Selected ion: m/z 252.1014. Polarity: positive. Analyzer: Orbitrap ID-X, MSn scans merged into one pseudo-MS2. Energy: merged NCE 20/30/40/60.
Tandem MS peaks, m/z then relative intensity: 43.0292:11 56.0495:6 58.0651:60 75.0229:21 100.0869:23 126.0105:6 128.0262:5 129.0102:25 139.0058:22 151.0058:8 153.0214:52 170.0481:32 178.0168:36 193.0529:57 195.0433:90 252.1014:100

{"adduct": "[M+H]+", "candidate_formulas": "C11H14ClN5 (+1.4 ppm), C9H10FN7O (+4.1 ppm), C9H13N7S (-4.7 ppm); 10 CHNOPSFCl formulas within 5 ppm", "formula": "C11H14ClN5", "fragments": "195.0433 C8H8ClN4+; 193.0529 C10H10ClN2+; 178.0168 C8H5ClN3+; 170.0481 C7H9ClN3+; 153.0214 C7H6ClN2+; 100.0869 C4H10N3+; 75.0229 C6H3+; 58.0651 C3H8N+", "name": "Cycloguanil", "smiles": "CC1(C)N=C(N)N=C(N)N1c1ccc(Cl)cc1"}
